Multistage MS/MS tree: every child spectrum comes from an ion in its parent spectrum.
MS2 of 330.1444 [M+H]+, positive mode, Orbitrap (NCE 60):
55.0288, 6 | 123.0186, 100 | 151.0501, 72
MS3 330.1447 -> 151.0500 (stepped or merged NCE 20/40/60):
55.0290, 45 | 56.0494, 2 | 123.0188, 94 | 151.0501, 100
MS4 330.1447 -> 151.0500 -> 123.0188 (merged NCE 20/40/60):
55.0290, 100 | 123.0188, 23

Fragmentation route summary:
C17H20N3O4+ -(C10H13NO2)-> C7H7N2O2+ -(C2H4)-> C5H3N2O2+
Q: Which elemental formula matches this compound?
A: C17H19N3O4
Q: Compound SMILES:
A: N(C(=O)c1cnn2c1OCCC2)C(Cc1ccccc1)C(=O)OC
